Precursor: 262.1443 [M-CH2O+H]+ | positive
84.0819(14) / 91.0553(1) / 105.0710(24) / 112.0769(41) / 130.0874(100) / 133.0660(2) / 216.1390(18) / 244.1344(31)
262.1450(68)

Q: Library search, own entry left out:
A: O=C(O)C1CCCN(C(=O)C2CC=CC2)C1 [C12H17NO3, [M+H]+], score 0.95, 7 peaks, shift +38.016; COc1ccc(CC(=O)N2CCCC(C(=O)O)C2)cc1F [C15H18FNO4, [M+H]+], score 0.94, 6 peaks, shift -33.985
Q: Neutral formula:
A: C16H21NO4
Q: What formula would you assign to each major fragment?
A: 244.1344 C15H18NO2+, 216.1390 C14H18NO+, 130.0874 C6H12NO2+, 112.0769 C6H10NO+, 105.0710 C8H9+, 84.0819 C5H10N+
Q: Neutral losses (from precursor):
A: H2O (water) to 244.1344; CH2O2 (formic acid (or H2O + CO)) to 216.1390
Q: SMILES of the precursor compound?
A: CC(C)Oc1ccccc1CC(=O)N1CCC(C(=O)O)C1
Q: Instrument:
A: Bruker timsTOF Pro 2
Q: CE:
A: 20 eV
Q: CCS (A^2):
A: 156.5
